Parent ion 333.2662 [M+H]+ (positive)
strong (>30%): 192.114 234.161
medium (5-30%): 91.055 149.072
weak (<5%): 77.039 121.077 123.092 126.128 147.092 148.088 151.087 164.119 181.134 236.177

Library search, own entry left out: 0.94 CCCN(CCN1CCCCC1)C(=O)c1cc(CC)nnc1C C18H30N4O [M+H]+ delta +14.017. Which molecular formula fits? C19H32N4O. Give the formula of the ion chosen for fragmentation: C19H33N4O+. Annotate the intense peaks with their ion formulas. 234.161 C13H20N3O+, 192.114 C10H14N3O+, 149.072 C8H9N2O+. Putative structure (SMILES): CCCN(CCN1CCCCCC1)C(=O)c1cc(CC)nnc1C. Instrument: Bruker timsTOF Pro 2. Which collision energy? 40 eV. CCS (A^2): 188.1.
